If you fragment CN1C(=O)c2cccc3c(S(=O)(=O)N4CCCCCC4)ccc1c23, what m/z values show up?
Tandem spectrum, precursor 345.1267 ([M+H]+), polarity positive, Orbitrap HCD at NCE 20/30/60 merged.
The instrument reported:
strong (>30%): 246.0220 [C12H8NO3S+] 198.0549 182.0599 [C12H8NO+] 200.0706
medium (5-30%): 98.0960 [C6H12N+] 345.1249 246.0572 [C13H12NO2S+] 218.0636 [C12H12NOS+] 186.0548 139.0053
weak (<5%): 183.0676 [C12H9NO+] 154.0650 [C11H8N+] 88.0753
